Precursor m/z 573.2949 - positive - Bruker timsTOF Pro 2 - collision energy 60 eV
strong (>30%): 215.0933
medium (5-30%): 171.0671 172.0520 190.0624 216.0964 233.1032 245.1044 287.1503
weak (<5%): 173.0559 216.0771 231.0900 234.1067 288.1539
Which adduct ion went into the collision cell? [2M+H]+
Give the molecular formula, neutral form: C15H18N4O2
For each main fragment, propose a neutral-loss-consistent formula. 287.1503 C15H19N4O2+; 245.1044 C12H13N4O2+; 233.1032 C11H13N4O2+; 215.0933 C11H11N4O+; 190.0624 C9H8N3O2+; 172.0520 C9H6N3O+; 171.0671 C9H7N4+
Structure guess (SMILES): CC1CCOCCN1C(=O)c1ncn(-c2ccccc2)n1
What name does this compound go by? 5-methyl-4-(1-phenyl-1H-1,2,4-triazole-3-carbonyl)-1,4-oxazepane
